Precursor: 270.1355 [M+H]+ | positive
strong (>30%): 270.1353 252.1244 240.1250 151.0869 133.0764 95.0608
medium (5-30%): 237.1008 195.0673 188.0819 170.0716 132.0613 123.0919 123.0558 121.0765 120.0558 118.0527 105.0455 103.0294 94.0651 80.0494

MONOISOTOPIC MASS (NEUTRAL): 269.1277. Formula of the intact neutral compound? C14H15N5O. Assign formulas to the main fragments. 252.1244 C14H14N5+, 240.1250 C13H14N5+, 151.0869 C8H11N2O+, 133.0764 C8H9N2+, 95.0608 C5H7N2+. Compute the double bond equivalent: 10. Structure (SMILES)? c1c(C2OCCC2Nc2cc(C#N)ccn2)cnn1C. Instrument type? Bruker timsTOF Pro 2. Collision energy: 20/40/60 eV combined. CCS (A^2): 165.3.
